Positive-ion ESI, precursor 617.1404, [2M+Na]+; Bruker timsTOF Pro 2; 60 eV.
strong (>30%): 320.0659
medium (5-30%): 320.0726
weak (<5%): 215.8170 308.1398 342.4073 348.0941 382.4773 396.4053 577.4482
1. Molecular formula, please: C14H16ClNO4
2. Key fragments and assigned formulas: 320.0659 C14H16ClNNaO4+
